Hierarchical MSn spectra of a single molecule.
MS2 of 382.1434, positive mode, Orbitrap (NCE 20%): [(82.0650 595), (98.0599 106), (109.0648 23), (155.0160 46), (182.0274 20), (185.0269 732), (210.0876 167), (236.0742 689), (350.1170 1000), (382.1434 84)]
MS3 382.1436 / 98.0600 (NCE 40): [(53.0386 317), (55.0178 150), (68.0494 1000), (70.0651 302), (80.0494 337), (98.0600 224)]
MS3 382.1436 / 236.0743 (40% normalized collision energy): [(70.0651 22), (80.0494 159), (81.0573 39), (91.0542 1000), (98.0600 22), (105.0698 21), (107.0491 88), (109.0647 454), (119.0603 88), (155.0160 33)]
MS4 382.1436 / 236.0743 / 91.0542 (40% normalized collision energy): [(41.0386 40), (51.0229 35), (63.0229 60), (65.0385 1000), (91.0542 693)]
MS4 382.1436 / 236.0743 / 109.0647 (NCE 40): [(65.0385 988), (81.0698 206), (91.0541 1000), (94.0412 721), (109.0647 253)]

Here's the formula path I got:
C17H24N3O5S+, minus C12H16N2O4S gives C5H8NO+
C17H24N3O5S+, minus C5H10N2O3 gives C12H14NO2S+, minus C5H7NO2S gives C7H7+
C17H24N3O5S+, minus C5H10N2O3 gives C12H14NO2S+, minus C5H5NOS gives C7H9O+
What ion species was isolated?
[M+H]+
Best-fit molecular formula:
C17H23N3O5S
Write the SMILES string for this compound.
COCc1ccccc1S(=O)(=O)N1CCC(C2(C)NC(=O)NC2=O)CC1
